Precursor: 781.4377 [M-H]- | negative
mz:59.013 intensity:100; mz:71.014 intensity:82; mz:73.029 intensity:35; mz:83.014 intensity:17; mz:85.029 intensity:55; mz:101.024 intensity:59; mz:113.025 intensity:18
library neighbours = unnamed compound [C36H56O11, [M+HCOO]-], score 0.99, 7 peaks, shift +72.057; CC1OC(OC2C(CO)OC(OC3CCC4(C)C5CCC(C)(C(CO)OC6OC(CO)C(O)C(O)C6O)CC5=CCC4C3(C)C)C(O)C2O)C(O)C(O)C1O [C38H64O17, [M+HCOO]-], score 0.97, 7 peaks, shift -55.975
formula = C41H66O14
fragments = 113.025 C5H5O3-, 101.024 C4H5O3-, 85.029 C4H5O2-, 83.014 C4H3O2-, 73.029 C3H5O2-, 71.014 C3H3O2-, 59.013 C2H3O2-
class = Steroidal glycosides
smiles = CC(=CCCC(C)C1CC(O)C2(C)C3CCC4C(C)(C)C(OC5OCC(O)C(O)C5OC5OC(CO)C(O)C(O)C5O)CCC45CC35CC(O)C12C)C(=O)O
instrument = Orbitrap ID-X
collision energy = NCE 60
